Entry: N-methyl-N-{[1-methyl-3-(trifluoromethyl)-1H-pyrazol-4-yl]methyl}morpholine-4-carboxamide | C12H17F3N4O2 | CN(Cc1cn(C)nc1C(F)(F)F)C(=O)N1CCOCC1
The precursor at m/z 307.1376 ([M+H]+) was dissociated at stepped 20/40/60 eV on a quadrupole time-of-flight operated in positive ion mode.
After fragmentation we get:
strong (>30%): 163.0486 114.0559
medium (5-30%): 287.1322 157.0980 210.1048
weak (<5%): 307.1387 145.0580 154.0783
CCS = 161.5
